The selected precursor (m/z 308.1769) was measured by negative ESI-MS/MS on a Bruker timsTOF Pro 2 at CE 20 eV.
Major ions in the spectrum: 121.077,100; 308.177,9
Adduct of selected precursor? [M-H]-
Formulas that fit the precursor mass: C19H23N3O (+0.2 ppm), C9H21F2N9O (+1.5 ppm), C14H23F4N3 (+4.4 ppm), C15H29ClFNO2 (-9.4 ppm); 16 CHNOPSFCl formulas within 10 ppm
What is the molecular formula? C19H23N3O
Fragment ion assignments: 121.077 C7H9N2-
What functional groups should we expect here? urea; benzene ring; pyridine
Elucidated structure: Cc1ccc(NC(=O)NCC2(C)Cc3ccccc3C2)c(C)n1
